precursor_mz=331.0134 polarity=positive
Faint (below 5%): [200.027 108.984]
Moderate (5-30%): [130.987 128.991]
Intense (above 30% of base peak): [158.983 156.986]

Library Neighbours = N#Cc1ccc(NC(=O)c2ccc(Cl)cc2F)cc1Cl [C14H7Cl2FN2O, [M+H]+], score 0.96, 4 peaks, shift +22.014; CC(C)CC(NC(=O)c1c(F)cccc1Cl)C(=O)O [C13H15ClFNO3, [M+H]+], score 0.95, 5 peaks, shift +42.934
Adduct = [M+H]+
Formula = C10H10ClF3N2O3S
Smiles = O=C(NCCNS(=O)(=O)C(F)F)c1cccc(F)c1Cl
Name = 2-chloro-N-[2-(difluoromethanesulfonamido)ethyl]-3-fluorobenzamide
Instrument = Bruker timsTOF Pro 2
Collision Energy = 40 eV
Ccs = 162.6
